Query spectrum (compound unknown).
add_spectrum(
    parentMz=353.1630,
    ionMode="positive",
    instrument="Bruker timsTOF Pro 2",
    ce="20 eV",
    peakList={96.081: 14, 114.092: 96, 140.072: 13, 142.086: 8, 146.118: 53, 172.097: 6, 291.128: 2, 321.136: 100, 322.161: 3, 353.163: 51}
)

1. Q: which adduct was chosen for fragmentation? [M+H]+
2. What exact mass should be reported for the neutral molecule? 352.1554
3. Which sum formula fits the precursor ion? C18H26ClN2O3+
4. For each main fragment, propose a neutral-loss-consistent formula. 321.136 C17H22ClN2O2+; 146.118 C7H16NO2+; 140.072 C7H10NO2+; 114.092 C6H12NO+; 96.081 C6H10N+
5. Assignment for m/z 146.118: C7H16NO2+
6. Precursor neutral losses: CH4O (methanol) to 321.136
7. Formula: C18H25ClN2O3
8. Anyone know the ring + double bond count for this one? 7
9. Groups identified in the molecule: alcohol, methoxy, urea, benzene ring, piperidine, aryl chloride
10. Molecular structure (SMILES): COC1(CO)CCCN(C(=O)NC2CC(c3cccc(Cl)c3)C2)C1
